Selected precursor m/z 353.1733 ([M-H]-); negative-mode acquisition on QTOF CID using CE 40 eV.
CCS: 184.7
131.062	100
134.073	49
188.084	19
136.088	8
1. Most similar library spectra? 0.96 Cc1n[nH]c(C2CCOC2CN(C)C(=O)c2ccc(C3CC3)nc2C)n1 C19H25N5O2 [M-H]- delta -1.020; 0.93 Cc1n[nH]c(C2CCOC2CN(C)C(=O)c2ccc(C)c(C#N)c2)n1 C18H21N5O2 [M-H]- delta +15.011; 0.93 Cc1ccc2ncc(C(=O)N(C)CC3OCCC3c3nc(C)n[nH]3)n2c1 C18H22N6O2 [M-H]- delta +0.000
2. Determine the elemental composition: C18H22N6O2
3. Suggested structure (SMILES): Cc1ccn2cc(C(=O)N(C)CC3OCCC3c3nc(C)n[nH]3)nc2c1
